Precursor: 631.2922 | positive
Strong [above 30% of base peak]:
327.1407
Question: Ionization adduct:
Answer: [2M+Na]+
Question: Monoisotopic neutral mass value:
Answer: 304.1511
Question: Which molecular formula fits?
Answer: C13H19F3N4O
Question: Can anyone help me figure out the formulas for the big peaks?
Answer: 327.1407 C13H19F3N4NaO+
Question: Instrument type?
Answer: Bruker timsTOF Pro 2
Question: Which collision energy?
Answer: 20 eV
Question: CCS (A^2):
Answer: 251.7
